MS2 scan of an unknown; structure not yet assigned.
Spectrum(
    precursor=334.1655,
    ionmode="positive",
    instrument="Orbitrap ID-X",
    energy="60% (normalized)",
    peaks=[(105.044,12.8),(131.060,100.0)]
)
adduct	[M+H]+
formula	C19H19N5O
groups	tertiary amine, benzene ring, pyridine, piperazine, imidazole
smiles	o1c(N2CCN(Cc3cn4ccccc4n3)CC2)nc2ccccc12
